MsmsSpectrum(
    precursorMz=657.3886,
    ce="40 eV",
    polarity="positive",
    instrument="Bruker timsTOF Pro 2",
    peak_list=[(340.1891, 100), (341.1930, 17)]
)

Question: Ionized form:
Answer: [2M+Na]+
Question: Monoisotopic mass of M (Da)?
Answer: 317.1991
Question: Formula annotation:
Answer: C19H27NO3
Question: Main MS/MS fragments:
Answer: 340.1891 C19H27NNaO3+
